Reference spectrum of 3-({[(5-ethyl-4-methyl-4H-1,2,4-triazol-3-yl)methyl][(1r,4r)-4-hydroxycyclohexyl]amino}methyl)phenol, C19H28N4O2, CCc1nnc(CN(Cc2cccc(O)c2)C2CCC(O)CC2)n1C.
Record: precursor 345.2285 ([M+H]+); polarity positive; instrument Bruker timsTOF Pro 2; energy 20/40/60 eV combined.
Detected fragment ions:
strong (>30%): 234.1501 107.0496
medium (5-30%): 345.2288 136.0760 81.0704 77.0391
Collision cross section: 184.8
